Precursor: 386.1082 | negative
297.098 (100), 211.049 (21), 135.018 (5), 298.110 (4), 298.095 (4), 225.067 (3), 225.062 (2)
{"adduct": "[M+HCOO]-", "neutral_mass": "341.1100", "candidate_formulas": "C14H14F3N5O2 (+0.1 ppm), C9H20FN7O2S2 (-1.2 ppm), C11H20F5NO3S (+4.7 ppm), C8H19ClF3N5O4 (+6.5 ppm), C9H21ClN7O3P (-9.4 ppm); 65 CHNOPSFCl formulas within 10 ppm", "formula": "C14H14F3N5O2", "groups": "amide, urea, benzene ring, pyrazole, trifluoromethyl", "smiles": "NC(=O)NCC(=O)NCc1ccc(-n2ccc(C(F)(F)F)n2)cc1", "instrument": "Bruker timsTOF Pro 2", "collision_energy": "40 eV", "ccs": "189.6"}
